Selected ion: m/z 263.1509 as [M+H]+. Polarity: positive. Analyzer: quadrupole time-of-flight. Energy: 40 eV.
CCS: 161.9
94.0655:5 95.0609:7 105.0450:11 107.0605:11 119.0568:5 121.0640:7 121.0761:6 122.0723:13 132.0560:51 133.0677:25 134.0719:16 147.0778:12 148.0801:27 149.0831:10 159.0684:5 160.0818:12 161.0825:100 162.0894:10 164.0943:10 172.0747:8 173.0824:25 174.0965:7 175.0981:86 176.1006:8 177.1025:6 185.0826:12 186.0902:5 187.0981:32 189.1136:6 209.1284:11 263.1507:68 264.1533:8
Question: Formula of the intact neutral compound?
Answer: C13H18N4O2
Question: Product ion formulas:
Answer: 189.1136 C10H13N4+; 187.0981 C10H11N4+; 185.0826 C10H9N4+; 175.0981 C9H11N4+; 173.0824 C9H9N4+; 161.0825 C8H9N4+; 134.0719 C7H8N3+; 132.0560 C7H6N3+
Question: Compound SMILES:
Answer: COCC1CN(c2cc(C)cc3ncnn23)CCO1
Question: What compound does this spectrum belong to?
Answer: 2-(methoxymethyl)-4-{7-methyl-[1,2,4]triazolo[1,5-a]pyridin-5-yl}morpholine
